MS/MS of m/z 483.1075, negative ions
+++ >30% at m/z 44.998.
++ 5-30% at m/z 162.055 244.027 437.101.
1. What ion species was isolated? [M+HCOO]-
2. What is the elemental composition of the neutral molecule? C22H19ClN4O4
3. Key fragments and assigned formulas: 437.101 C22H18ClN4O4-; 244.027 C12H7ClN3O-
4. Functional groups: amide; methoxy; aniline nitrogen; benzene ring; pyridine; aryl chloride
5. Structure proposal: c1(OC)cc(CNc2ccc(Cl)c(-c3nc4ncccc4o3)c2)ccc1OCC(N)=O
6. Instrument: Orbitrap ID-X
7. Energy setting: 20% (normalized)
